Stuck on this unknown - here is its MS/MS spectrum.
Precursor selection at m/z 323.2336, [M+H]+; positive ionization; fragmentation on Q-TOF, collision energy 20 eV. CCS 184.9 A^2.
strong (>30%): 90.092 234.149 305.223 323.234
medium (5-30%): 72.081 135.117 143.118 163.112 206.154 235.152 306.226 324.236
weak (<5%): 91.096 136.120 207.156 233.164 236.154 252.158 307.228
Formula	C18H30N2O3
Name	2-[(adamantan-1-yl)formamido]-N-(1-hydroxy-2-methylpropan-2-yl)propanamide
Smiles	CC(NC(=O)C12CC3CC(CC(C3)C1)C2)C(=O)NC(C)(C)CO
